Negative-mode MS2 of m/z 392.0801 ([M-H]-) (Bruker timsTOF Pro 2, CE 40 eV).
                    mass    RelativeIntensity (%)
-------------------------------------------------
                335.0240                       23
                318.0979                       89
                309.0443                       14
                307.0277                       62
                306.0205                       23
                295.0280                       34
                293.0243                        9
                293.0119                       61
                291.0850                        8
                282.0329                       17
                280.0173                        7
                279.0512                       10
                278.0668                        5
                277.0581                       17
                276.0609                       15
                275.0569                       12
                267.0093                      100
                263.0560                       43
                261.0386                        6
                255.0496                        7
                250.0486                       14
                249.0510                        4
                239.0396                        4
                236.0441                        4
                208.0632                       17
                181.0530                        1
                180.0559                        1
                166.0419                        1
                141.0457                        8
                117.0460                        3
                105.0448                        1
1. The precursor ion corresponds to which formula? C17H13F3N5OS-
2. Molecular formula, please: C17H14F3N5OS
3. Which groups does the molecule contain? amide; thioether; benzene ring; pyrazole; pyrimidine; trifluoromethyl
4. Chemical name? 2-{[1-phenyl-6-(trifluoromethyl)-1H-pyrazolo[3,4-d]pyrimidin-4-yl]sulfanyl}-N-(prop-2-en-1-yl)acetamide
5. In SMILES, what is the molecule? C=CCNC(=O)CSc1nc(C(F)(F)F)nc2c1cnn2-c1ccccc1
